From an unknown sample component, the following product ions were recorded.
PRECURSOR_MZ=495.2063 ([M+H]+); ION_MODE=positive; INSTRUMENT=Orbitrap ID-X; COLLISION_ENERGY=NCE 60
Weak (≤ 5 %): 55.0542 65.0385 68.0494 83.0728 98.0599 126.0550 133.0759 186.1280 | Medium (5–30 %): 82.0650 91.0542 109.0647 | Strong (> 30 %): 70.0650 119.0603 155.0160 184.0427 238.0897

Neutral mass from [M+H]+: 495.2063 - 1.0073 = 494.1990 Da.
Mass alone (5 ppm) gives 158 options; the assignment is C26H30N4O4S, error +0.5 ppm, RDBE 14.
MS2 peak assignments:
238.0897 C12H16NO2S+, loss of C14H15N3O2
184.0427 C8H10NO2S+, loss of C18H21N3O2
155.0160 C7H7O2S+, loss of C19H24N4O2
119.0603 C7H7N2+, loss of C19H24N2O4S
109.0647 C7H9O+, loss of C19H22N4O3S
91.0542 C7H7+, loss of C19H24N4O4S
70.0650 C4H8N+, loss of C22H23N3O4S; pyrrolinium (proline/pyrrolidine immonium)
Our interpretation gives 1-(4-METHYLBENZENESULFONYL)-3-{2-[3-(2-METHYLPHENYL)-1,2,4-OXADIAZOL-5-YL]PYRROLIDINE-1-CARBONYL}PIPERIDINE (C26H30N4O4S): Cc1ccc(S(=O)(=O)N2CCCC(C(=O)N3CCCC3c3nc(-c4ccccc4C)no3)C2)cc1
